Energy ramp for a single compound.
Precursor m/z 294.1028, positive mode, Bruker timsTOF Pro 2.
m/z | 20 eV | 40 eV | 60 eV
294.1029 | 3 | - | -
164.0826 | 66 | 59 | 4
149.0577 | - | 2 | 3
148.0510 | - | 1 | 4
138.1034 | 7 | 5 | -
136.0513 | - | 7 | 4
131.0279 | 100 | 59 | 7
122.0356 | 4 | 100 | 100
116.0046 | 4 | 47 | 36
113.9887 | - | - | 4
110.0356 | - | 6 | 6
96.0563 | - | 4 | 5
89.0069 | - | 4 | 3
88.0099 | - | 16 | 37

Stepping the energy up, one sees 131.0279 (C4H7N2OS+) lose its lead to 122.0356 (C5H4N3O+).
1. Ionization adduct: [M+H]+
2. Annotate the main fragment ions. 164.0826 C8H10N3O+, 131.0279 C4H7N2OS+, 122.0356 C5H4N3O+, 88.0099 C2H4N2S+
3. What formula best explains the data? C12H15N5O2S
4. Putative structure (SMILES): COc1cnc(NC(=O)Nc2cc(C3CC3C)n[nH]2)s1
